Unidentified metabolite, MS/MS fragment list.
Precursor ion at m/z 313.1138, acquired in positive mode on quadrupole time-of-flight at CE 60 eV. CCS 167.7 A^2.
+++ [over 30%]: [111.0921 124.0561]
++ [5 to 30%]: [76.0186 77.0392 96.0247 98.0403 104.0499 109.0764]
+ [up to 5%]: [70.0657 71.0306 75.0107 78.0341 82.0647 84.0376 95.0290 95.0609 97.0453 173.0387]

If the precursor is [M+H]+, then M = 313.1138 - 1.0073 = 312.1065 Da.
Elemental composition C13H17FN4O2S (+2.9 ppm, RDBE 7), picked from 50 formulas within 10 ppm.
What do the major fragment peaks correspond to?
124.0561 C7H7FN+, loss of C6H11N3O2S
111.0921 C6H11N2+, loss of C7H7FN2O2S
109.0764 C6H9N2+, loss of C7H9FN2O2S
104.0499 C7H6N+, loss of C6H12FN3O2S
98.0403 C5H5FN+, loss of C8H13N3O2S
96.0247 C5H3FN+, loss of C8H15N3O2S
76.0186 C5H2N+, loss of C8H16FN3O2S
Substructures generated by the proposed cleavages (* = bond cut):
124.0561 *C(C)c1ncccc1F
111.0921 *c1c(C)nn(C)c1C
109.0764 *c1c(C)nn(C)c1C
104.0499 *c1cccnc1C(*)C
Conclusion: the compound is n1cccc(F)c1C(C)NS(=O)(=O)c1c(C)nn(C)c1C, formula C13H17FN4O2S.
